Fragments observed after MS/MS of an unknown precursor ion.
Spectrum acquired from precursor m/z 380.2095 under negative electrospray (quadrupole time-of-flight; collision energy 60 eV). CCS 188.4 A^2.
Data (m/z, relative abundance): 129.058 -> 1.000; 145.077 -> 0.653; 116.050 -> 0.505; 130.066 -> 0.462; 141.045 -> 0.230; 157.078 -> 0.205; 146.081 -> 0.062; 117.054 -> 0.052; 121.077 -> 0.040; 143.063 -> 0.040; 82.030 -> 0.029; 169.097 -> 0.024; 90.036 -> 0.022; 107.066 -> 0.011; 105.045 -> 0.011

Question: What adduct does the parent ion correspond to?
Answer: [M-H]-
Question: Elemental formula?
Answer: C21H27N5O2
Question: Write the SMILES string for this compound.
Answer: COCCN1C(=O)CC(CNCc2cccc3cc[nH]c23)C1c1cnn(C)c1
